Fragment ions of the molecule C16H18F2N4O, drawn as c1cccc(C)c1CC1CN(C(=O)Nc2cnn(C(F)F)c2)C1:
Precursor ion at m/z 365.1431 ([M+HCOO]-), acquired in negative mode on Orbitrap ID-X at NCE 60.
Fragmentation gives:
41.9980;53.2[CNO-] 44.9977;100.0 64.0062;4.9[C3N2-] 65.9980;8.0[C3NO-] 90.0093;8.5[C4N3-] 92.0249;6.7[C4H2N3-] 138.0105;11.5[C5HFN3O-] 252.1143;9.1[C15H14N3O-]
